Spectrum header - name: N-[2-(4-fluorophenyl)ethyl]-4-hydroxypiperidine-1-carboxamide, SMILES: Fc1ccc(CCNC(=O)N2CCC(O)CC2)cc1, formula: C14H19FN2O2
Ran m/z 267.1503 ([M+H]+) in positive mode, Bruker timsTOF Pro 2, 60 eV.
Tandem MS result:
75.0227 4 C6H3+
77.0389 64 C6H5+
82.0655 3 C5H8N+
84.0807 26 C5H10N+
95.0297 7 C6H4F+
97.0451 7 C6H6F+
101.0385 5 C8H5+
102.0467 6 C8H6+
102.0911 3 C5H12NO+
103.0545 100 C8H7+
123.0607 21 C8H8F+
CCS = 160.3
